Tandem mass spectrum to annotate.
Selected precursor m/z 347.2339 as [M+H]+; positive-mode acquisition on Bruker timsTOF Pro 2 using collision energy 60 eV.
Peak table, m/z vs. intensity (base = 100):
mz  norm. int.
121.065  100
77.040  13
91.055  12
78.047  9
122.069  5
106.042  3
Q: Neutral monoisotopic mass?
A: 346.2256
Q: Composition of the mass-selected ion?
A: C20H31N2O3+
Q: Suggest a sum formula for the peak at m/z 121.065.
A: C8H9O+
Q: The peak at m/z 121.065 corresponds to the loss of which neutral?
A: C12H22N2O2
Q: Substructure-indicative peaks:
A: 121.065 = methoxybenzyl; 91.055 = benzyl/tropylium; 77.040 = phenyl
Q: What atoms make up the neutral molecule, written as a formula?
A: C20H30N2O3
Q: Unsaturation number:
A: 7
Q: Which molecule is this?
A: 1-[1-(methoxymethyl)cyclobutanecarbonyl]-4-[(4-methoxyphenyl)methyl]-1,4-diazepane
Q: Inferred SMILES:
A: C(OC)C1(C(=O)N2CCCN(Cc3ccc(OC)cc3)CC2)CCC1
